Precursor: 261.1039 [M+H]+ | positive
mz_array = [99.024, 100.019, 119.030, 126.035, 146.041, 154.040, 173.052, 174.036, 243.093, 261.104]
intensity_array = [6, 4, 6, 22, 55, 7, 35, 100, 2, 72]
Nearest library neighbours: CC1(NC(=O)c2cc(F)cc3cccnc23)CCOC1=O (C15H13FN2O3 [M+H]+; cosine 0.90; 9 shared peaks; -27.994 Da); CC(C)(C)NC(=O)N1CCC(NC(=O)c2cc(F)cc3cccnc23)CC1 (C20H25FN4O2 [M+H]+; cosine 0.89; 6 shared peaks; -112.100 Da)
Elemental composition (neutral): C14H13FN2O2
Does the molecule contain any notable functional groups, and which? amide; benzene ring; pyridine; aryl fluoride
Substance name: 6-fluoro-N-(oxolan-3-yl)quinoline-8-carboxamide
Translate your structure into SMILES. O=C(NC1CCOC1)c1cc(F)cc2cccnc12
Which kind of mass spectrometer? Bruker timsTOF Pro 2
Which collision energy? 20/40/60 eV combined
Collision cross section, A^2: 157.2
